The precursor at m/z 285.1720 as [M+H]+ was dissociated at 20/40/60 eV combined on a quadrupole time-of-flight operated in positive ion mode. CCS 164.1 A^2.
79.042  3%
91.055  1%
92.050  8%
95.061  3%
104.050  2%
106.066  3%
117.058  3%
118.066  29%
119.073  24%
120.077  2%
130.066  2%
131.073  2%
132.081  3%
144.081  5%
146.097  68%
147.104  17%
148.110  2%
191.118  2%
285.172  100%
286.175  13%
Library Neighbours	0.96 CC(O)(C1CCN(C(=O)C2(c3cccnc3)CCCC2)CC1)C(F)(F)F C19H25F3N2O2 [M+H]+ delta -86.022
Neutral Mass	284.1637
Candidate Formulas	C16H20N4O (+3.6 ppm), C12H25FO6 (+4.2 ppm), C8H24N6O3S (+5.9 ppm), C11H26FN2O3P (-6.3 ppm); 16 CHNOPSFCl formulas within 10 ppm
Formula	C16H20N4O
Smiles	O=C(NCCc1cn[nH]c1)C1(c2cccnc2)CCCC1
